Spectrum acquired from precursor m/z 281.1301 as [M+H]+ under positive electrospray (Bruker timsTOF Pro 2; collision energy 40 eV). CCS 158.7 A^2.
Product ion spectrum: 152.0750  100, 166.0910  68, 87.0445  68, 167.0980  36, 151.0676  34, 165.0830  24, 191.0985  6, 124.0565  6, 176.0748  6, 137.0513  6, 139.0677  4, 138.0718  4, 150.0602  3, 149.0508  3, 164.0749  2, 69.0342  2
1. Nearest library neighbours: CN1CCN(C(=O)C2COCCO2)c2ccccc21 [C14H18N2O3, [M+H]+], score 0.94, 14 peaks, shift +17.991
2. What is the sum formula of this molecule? C14H17FN2O3
3. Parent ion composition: C14H18FN2O3+
4. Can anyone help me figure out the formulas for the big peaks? 167.0980 C9H12FN2+, 166.0910 C9H11FN2+, 152.0750 C8H9FN2+, 151.0676 C8H8FN2+, 87.0445 C4H7O2+
5. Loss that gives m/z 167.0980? C5H6O3
6. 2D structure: c1c(F)ccc2c1N(C(=O)C1COCCO1)CCN2C
